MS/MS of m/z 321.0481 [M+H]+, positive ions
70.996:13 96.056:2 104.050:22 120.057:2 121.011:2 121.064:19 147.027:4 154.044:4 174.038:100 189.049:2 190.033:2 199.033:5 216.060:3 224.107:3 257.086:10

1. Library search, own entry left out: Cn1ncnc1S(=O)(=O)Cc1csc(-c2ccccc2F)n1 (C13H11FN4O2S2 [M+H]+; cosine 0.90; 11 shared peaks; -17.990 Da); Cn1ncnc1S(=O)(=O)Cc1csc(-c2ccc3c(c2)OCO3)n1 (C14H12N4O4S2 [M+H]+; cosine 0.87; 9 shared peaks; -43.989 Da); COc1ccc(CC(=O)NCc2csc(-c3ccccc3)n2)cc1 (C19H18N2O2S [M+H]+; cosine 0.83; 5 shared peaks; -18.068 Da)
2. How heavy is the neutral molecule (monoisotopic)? 320.0402
3. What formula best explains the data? C13H12N4O2S2
4. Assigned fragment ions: 174.038 C10H8NS+
5. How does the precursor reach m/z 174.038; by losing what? C3H5N3O2S
6. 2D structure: Cn1cnnc1S(=O)(=O)Cc1csc(-c2ccccc2)n1
7. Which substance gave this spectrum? 4-methyl-3-[(2-phenyl-1,3-thiazol-4-yl)methanesulfonyl]-4H-1,2,4-triazole
8. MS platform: Bruker timsTOF Pro 2
9. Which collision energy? 40 eV
10. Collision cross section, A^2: 165.5
